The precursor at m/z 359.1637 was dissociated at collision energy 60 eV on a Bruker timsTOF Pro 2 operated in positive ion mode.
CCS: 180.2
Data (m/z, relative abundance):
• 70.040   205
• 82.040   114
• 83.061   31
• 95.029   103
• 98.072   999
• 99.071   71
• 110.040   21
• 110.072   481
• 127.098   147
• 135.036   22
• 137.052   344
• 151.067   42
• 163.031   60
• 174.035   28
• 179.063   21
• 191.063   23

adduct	[M+H]+
precursor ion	C17H20FN6O2+
formula	C17H19FN6O2
rdbe	11
groups	amide; benzene ring; aryl fluoride
smiles	CCn1cnnc1CNC(=O)CCCc1nc(-c2ccc(F)cc2)no1
